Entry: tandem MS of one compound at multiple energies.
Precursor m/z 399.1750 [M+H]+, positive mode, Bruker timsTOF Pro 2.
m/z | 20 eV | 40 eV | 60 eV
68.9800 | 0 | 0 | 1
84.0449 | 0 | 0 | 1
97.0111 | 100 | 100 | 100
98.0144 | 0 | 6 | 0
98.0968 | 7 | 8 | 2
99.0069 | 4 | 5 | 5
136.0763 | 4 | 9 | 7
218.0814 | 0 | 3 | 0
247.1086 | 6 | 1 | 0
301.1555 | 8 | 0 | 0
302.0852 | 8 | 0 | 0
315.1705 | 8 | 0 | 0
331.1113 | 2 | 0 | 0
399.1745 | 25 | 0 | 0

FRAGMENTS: 97.0111 C5H5S+
FORMULA: C22H26N2O3S
SMILES: COc1ccc(N(Cc2cccs2)C(=O)C2CC(=O)N(C3CCCC3)C2)cc1
NAME: 1-cyclopentyl-N-(4-methoxyphenyl)-5-oxo-N-[(thiophen-2-yl)methyl]pyrrolidine-3-carboxamide
